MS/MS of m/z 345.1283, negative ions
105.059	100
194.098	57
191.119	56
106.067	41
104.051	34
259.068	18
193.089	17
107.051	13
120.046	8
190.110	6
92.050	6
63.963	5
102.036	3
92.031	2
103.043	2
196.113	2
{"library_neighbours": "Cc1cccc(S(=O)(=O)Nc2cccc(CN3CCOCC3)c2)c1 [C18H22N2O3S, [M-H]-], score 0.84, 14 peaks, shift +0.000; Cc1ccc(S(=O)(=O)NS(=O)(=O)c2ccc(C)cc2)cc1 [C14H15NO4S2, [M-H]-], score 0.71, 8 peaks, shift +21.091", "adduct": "[M+CH3COO]-", "neutral_mass": "286.1140", "candidate_formulas": "C16H18N2OS (+1.6 ppm), C11H13F3N6 (-3.3 ppm), C14H20FO3P (+3.6 ppm), C7H17F2N6O2P (+9.0 ppm); 34 CHNOPSFCl formulas within 10 ppm", "formula": "C16H18N2OS", "smiles": "Cc1ccc(C2CC2C(=O)NCCc2cccnc2)s1", "name": "2-(5-methylthiophen-2-yl)-N-[2-(pyridin-3-yl)ethyl]cyclopropane-1-carboxamide", "instrument": "Bruker timsTOF Pro 2", "collision_energy": "60 eV", "ccs": "184.8"}
